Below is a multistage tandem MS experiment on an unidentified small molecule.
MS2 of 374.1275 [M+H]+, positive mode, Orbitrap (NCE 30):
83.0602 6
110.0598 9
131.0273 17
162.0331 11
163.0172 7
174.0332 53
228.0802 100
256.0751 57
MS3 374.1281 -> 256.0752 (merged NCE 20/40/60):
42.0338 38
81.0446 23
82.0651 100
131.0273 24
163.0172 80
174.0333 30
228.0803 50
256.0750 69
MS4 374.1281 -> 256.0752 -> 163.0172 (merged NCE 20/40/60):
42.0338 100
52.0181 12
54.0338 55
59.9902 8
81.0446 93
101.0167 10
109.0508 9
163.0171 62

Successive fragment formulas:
C17H20N5O3S+ -(C7H6N2)-> C10H14N3O3S+
{"formula": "C17H19N5O3S", "smiles": "c1ccc(C#N)cc1NC(=O)C1CCN(S(=O)(=O)c2cn(C)cn2)CC1"}
